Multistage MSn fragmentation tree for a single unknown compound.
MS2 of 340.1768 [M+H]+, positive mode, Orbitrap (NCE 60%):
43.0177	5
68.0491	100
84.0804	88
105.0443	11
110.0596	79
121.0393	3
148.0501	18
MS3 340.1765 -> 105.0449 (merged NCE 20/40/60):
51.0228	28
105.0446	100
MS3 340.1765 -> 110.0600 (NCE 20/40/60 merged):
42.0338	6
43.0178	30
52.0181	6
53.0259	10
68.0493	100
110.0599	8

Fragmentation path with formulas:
C18H22N5O2+ -(C12H17N3O2)-> C6H5N2+
C18H22N5O2+ -(C12H14N4O)-> C6H8NO+
{"formula": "C18H21N5O2", "smiles": "n1c(-c2cccnc2)noc1C1CCCCN1Cc1c(C)noc1C", "name": "3-(5-{1-[(3,5-DIMETHYL-1,2-OXAZOL-4-YL)METHYL]PIPERIDIN-2-YL}-1,2,4-OXADIAZOL-3-YL)PYRIDINE"}
